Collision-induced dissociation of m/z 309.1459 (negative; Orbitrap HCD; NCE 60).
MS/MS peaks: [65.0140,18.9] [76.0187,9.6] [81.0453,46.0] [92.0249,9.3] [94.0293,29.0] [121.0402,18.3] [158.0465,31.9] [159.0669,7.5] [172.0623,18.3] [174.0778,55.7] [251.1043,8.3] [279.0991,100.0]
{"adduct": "[M-H]-", "formula": "C16H18N6O", "smiles": "C(C)Oc1ccc(CNc2cc(-n3ccnc3C)ncn2)cn1"}
